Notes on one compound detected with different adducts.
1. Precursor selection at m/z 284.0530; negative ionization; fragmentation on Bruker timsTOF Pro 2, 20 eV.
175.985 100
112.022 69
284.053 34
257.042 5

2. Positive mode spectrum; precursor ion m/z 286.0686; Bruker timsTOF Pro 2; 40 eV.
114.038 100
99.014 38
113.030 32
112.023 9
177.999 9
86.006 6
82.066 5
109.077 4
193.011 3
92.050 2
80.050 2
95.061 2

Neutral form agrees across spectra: 285.0603 from 284.0530 as [M-H]-, 285.0613 from 286.0686 as [M+H]+.
1. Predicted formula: C11H15N3O2S2
2. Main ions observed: from the [M+H]+ precursor, 177.999 C5H8NO2S2+, 114.038 C5H8NS+, 113.030 C5H7NS+, 112.023 C5H6NS+, 99.014 C4H5NS+
3. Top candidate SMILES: n1cc(S(=O)(=O)NC2(C#N)CC2(C)C)sc1CC
4. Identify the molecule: N-(1-cyano-2,2-dimethylcyclopropyl)-2-ethyl-1,3-thiazole-5-sulfonamide
